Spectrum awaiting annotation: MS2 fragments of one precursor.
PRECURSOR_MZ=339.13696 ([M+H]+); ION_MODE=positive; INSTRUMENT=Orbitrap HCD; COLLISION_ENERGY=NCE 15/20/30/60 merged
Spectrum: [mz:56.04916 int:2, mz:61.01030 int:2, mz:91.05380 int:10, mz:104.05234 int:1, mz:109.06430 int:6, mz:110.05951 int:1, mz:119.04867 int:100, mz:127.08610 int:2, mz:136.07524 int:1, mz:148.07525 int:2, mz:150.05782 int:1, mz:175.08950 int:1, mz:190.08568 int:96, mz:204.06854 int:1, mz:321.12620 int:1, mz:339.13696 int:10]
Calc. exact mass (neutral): 338.1300
Precursor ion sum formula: C16H23N2O4S+
Can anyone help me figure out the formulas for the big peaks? 190.08568 C11H12NO2+, 119.04867 C8H7O+, 91.05380 C7H7+
m/z 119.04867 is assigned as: C8H7O+
What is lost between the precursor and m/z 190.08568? C5H11NO2S
Molecular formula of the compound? C16H22N2O4S
Sum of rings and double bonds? 7
Please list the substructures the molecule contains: carboxylic acid; amide; thioether; benzene ring
Give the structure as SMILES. CSCCC(NC(=O)CCNC(=O)c1ccc(C)cc1)C(=O)O
